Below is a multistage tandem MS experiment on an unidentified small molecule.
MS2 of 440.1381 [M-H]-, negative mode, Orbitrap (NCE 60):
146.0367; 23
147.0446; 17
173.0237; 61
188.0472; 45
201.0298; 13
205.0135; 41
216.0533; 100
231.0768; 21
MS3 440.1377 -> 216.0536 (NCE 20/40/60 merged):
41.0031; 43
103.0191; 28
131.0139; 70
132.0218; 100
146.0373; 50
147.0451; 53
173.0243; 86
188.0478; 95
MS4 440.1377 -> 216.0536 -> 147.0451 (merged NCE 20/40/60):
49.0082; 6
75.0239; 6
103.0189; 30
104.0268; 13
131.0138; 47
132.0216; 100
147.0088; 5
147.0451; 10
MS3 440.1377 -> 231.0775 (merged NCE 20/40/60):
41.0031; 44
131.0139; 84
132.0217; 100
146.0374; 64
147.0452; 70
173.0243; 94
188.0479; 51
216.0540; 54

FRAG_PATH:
C23H23ClN3O4- -(C11H12ClNO)-> C12H11N2O3-
{"formula": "C23H24ClN3O4", "smiles": "COc1ccc(-c2ccc(=O)n(CCCC(=O)Nc3cccc(Cl)c3C)n2)cc1OC"}
